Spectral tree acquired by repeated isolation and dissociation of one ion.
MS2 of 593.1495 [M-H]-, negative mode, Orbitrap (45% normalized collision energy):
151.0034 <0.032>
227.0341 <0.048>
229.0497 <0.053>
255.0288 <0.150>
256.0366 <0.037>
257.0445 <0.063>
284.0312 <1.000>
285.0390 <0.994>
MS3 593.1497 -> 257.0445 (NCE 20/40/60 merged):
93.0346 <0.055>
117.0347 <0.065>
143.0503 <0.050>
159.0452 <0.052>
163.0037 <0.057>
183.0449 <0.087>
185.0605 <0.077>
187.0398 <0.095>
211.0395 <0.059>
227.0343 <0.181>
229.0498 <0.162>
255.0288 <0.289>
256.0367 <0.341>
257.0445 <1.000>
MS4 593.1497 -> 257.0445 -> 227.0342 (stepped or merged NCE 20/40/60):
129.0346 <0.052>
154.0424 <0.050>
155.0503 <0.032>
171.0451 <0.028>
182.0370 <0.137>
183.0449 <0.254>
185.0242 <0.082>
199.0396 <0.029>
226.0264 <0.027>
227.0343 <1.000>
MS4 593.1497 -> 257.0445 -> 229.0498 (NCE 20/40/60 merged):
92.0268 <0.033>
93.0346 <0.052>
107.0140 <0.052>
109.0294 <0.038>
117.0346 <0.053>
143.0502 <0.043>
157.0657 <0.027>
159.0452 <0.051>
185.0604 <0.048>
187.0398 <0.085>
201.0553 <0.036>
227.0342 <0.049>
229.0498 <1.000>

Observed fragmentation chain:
C27H29O15- -(C13H20O10)-> C14H9O5- -(CH2O)-> C13H7O4-
C27H29O15- -(C13H20O10)-> C14H9O5- -(CO)-> C13H9O4-
{"formula": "C27H30O15", "name": "3''-O-L-Rhamnopyranosylastragalin", "smiles": "Oc1cc(O)c2c(=O)c(OC3OC(CO)C(O)C(OC4OC(C)C(O)C(O)C4O)C3O)c(-c3ccc(O)cc3)oc2c1"}
